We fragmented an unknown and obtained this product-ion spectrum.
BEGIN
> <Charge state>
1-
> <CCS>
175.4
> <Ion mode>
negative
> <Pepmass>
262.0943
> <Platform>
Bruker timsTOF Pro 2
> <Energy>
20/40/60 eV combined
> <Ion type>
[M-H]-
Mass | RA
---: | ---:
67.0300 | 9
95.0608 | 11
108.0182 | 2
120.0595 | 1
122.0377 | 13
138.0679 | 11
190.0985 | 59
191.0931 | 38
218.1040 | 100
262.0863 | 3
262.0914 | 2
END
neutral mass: 263.1018
precursor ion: C11H12N5O3-
fragments: 218.1040 C10H12N5O-; 138.0679 C6H8N3O-; 95.0608 C5H7N2-
neutral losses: CO2 (carbon dioxide) to 218.1040
formula: C11H13N5O3
rdbe: 8
groups: carboxylic acid, amide, pyrazole
name: 2-[4-(1-ethyl-1H-pyrazole-5-amido)-1H-pyrazol-1-yl]acetic acid
smiles: CCn1nccc1C(=O)Nc1cnn(CC(=O)O)c1
